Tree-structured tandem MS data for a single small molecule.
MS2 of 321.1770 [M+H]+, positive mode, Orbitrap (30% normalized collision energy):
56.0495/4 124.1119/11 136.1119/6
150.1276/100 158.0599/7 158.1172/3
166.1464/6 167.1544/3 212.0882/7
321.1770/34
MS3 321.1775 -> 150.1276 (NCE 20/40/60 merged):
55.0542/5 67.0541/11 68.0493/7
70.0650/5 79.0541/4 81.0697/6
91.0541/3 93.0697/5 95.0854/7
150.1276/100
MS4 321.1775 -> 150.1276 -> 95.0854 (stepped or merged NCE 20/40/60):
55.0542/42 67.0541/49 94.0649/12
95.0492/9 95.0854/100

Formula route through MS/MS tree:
C18H23F2N2O+ -(C8H7F2NO)-> C10H16N+ -(C3H5N)-> C7H11+
1. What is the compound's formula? C18H22F2N2O
2. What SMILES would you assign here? O=C(Cc1ccc(F)cc1F)N1CC(N2CC3CCCC3C2)C1
